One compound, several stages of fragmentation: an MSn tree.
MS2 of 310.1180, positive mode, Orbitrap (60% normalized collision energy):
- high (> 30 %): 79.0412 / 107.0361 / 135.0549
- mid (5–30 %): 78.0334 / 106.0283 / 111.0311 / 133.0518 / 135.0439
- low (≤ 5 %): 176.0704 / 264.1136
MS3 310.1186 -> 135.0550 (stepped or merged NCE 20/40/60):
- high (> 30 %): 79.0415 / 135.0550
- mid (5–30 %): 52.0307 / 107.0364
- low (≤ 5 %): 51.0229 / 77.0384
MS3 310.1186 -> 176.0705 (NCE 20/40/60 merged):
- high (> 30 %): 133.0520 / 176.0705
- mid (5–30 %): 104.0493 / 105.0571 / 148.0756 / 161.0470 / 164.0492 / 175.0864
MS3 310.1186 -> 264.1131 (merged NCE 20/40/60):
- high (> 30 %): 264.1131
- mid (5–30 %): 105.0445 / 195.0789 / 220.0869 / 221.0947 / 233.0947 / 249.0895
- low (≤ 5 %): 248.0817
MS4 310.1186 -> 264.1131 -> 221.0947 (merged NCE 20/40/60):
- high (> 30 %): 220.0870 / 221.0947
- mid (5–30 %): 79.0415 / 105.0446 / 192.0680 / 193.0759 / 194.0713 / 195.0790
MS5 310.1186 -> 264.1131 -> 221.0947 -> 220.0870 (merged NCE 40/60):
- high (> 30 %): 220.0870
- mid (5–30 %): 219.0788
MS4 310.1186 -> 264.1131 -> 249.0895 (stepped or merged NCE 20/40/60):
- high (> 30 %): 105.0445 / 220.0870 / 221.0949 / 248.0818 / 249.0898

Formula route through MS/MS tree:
C17H16N3O3+ -(C10H9NO2)-> C7H7N2O+
C17H16N3O3+ -(C7H6N2O)-> C10H10NO2+
C17H16N3O3+ -(CH2O2)-> C16H14N3O+ -(CH3)-> C15H11N3O+
Ion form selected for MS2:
[M+H]+
Which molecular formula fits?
C17H15N3O3
What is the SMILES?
COc1ccc(-c2cc(CNC(=O)c3ccncc3)no2)cc1
